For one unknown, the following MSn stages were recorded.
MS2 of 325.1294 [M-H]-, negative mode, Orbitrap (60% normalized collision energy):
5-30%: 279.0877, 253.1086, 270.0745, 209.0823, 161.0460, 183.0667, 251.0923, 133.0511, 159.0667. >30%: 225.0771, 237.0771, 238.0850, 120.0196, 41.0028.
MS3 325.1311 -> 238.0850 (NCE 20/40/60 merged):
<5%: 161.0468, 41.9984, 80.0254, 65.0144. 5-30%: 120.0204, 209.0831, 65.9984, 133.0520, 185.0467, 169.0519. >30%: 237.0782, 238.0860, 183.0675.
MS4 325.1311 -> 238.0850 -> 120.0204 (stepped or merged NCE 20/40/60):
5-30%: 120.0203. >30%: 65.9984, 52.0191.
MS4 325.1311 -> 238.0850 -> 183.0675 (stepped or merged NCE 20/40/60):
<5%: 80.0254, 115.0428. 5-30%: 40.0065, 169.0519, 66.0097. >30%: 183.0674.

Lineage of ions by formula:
C17H17N4O3- -(C4H7O2)-> C13H10N4O- -(C3H3O)-> C10H7N4-
FORMULA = C17H18N4O3
SMILES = CCOC(=O)CCc1c(C)nc2nc(-c3ccccc3)[nH]n2c1=O
